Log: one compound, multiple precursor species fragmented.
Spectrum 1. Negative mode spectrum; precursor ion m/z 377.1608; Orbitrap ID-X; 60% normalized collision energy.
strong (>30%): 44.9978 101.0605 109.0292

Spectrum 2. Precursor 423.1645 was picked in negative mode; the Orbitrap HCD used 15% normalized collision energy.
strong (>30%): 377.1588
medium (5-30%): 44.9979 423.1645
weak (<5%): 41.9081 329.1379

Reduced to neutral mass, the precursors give 378.1681 from 377.1608 as [M-H]-; 378.1663 from 423.1645 as [M+HCOO]-.
Formula: C20H26O7
Fragments: from the [M-H]- precursor, 109.0292 C6H5O2-; 101.0605 C5H9O2-; 44.9978 CHO2-
Smiles: CC1CC2OCC3(O)CCC(O)C(C14CC(c1ccoc1)OC4=O)C23CO
